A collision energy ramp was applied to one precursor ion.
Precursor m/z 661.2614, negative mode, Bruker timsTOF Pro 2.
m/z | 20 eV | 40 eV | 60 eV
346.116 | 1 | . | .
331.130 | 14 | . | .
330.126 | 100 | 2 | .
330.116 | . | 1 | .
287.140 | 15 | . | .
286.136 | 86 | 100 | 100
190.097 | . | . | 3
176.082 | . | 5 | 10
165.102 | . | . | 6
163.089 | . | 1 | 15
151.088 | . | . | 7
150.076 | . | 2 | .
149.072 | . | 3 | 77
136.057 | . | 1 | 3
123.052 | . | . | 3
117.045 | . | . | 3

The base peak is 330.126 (C17H17FN3O3-) when the collision energy is low and 286.136 (C16H17FN3O-) when it is high.
Adduct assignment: [2M-H]-
Give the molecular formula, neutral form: C17H18FN3O3
Structure, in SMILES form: COCc1ncc2c(n1)CCN(C(C(=O)O)c1ccc(F)cc1)C2
